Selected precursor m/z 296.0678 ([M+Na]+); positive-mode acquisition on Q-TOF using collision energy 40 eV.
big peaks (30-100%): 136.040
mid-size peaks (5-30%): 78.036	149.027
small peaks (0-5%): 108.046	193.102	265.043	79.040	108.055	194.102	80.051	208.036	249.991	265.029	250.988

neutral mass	273.0783
precursor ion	C10H15N3NaO4S+
fragments	136.040 C7H6NO2+; 108.046 C3H10NOS+; 78.036 C2H8NS+
formula	C10H15N3O4S
rdbe	5
groups	amide; methoxy; sulfonamide; pyridine
smiles	COc1ncccc1C(=O)NCC(C)S(N)(=O)=O
name	2-methoxy-N-(2-sulfamoylpropyl)pyridine-3-carboxamide
